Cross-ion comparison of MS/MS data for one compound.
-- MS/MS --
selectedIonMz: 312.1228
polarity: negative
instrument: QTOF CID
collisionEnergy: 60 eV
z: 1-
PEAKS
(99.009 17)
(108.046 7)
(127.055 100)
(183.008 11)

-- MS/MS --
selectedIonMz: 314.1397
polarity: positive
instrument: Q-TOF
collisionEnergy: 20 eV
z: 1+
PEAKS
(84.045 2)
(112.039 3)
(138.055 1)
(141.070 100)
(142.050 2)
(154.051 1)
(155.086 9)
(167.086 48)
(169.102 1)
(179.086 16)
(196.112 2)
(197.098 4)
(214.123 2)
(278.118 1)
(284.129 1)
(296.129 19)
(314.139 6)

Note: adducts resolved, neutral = 313.1301 from 312.1228 as [M-H]-, 313.1324 from 314.1397 as [M+H]+.
{"formula": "C18H19NO4", "fragments": "from the [M+H]+ precursor, 296.129 C18H18NO3+, 179.086 C14H11+, 167.086 C13H11+, 155.086 C12H11+, 141.070 C11H9+", "smiles": "O=C(O)CCC(=O)N1CC(OCc2cccc3ccccc23)C1"}
